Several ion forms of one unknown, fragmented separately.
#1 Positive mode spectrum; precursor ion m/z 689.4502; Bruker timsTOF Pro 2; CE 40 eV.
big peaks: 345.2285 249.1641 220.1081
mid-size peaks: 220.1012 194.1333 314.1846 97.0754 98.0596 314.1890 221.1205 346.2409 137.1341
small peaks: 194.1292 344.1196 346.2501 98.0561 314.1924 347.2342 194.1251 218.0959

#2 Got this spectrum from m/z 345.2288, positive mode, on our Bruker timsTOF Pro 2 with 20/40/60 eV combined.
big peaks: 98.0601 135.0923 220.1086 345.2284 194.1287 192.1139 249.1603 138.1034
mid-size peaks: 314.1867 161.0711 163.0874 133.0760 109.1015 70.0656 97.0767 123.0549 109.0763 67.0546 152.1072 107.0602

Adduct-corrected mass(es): 344.2215 from 689.4502 as [2M+H]+; 344.2215 from 345.2288 as [M+H]+.
Question: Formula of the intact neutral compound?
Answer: C19H28N4O2
Question: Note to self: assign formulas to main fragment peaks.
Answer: from the [2M+H]+ precursor, 345.2285 C19H29N4O2+; 314.1846 C18H24N3O2+; 220.1081 C11H14N3O2+; 98.0596 C5H8NO+; 97.0754 C5H9N2+
Question: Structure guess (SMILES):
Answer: Cc1c(C2C(C(=O)NCCC3=CCCCC3)CC(=O)N2C)cnn1C
